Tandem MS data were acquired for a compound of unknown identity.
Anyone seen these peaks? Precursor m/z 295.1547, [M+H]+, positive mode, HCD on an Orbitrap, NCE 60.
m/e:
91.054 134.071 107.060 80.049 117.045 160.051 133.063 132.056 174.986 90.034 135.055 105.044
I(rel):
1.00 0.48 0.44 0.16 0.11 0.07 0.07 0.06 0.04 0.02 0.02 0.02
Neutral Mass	294.1481
Formula	C17H18N4O
Rdbe	11
Groups	urea; benzene ring; pyrazole
Smiles	CC(CNC(=O)Nc1ccc2[nH]ncc2c1)c1ccccc1
